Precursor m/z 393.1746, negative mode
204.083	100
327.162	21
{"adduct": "[M+HCOO]-", "formula": "C18H22F2N4O", "precursor_ion": "C19H23F2N4O3-", "fragments": "327.162 C18H20FN4O-, 204.083 C12H11FNO-", "smiles": "Cn1ncnc1CCCNC(=O)C1(c2ccc(F)cc2F)CCCC1", "instrument": "Bruker timsTOF Pro 2", "collision_energy": "20 eV", "ccs": "187.0"}
